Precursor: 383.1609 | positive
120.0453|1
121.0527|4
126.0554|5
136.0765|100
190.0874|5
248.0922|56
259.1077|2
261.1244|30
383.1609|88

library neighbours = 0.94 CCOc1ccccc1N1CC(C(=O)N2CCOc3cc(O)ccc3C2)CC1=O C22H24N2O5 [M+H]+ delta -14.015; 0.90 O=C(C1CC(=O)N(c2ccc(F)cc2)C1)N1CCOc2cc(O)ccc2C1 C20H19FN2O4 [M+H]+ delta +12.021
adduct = [M+H]+
neutral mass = 382.1529
formula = C21H22N2O5
groups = amide, lactam, phenol, methoxy, benzene ring
smiles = c1ccc(OC)c(N2CC(C(=O)N3CCOc4cc(O)ccc4C3)CC2=O)c1
instrument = Bruker timsTOF Pro 2
collision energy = 20 eV
ccs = 186.9
